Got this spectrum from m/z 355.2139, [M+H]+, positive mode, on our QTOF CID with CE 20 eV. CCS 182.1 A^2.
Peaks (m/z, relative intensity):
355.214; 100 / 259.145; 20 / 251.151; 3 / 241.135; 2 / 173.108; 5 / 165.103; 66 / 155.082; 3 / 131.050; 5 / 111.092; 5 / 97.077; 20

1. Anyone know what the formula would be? C20H26N4O2
2. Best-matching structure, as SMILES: Cc1cc(C)n(C(C)CC(=O)N2CCNC(=O)CC2c2ccccc2)n1
